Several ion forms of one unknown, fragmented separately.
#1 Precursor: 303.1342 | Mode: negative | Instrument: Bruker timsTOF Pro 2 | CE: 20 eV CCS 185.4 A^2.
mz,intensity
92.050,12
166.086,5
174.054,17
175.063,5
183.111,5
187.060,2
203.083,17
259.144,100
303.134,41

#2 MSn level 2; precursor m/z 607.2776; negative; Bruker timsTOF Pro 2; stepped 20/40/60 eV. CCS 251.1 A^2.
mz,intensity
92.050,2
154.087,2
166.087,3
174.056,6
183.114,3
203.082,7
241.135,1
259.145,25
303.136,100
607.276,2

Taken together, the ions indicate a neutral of 304.1415 from 303.1342 as [M-H]-; 304.1424 from 607.2776 as [2M-H]-.
{"formula": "C16H20N2O4", "fragments": "from the [M-H]- precursor, 259.144 C15H19N2O2-; 203.083 C11H11N2O2-; 183.111 C9H15N2O2-; 174.054 C10H8NO2-; 92.050 C6H6N-", "smiles": "C1C(C(=O)Nc2cccc(C(=O)O)c2)CC(=O)N1CC(C)C"}
